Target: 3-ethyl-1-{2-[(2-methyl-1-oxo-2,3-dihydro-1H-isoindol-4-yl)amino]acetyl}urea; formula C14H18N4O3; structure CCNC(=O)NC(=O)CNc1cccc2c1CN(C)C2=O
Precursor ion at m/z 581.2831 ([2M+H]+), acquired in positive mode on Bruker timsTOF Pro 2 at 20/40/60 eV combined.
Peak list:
m_z <- c(118.067, 129.067, 163.087, 175.087, 220.109, 246.088, 291.146)
h <- c(0.02, 0.03, 0.02, 0.22, 0.42, 0.54, 1.00)
annotation <- c("C8H8N+", "C5H9N2O2+", "C9H11N2O+", "C10H11N2O+", "C11H14N3O2+", "C12H12N3O3+", "C14H19N4O3+")
